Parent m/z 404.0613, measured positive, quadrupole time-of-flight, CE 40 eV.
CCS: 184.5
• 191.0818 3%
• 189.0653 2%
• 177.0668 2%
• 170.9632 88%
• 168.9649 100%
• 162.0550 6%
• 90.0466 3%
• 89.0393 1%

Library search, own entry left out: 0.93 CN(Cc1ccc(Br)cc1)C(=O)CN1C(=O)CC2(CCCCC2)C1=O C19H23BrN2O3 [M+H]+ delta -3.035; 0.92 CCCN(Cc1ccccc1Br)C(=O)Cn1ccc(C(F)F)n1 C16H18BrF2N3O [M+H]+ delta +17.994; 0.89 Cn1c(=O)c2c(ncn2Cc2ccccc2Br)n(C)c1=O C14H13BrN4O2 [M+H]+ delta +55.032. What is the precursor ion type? [M+H]+. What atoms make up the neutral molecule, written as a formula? C18H18BrN3O3. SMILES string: NC(=O)CN(CCn1c(=O)oc2ccccc21)Cc1ccc(Br)cc1.
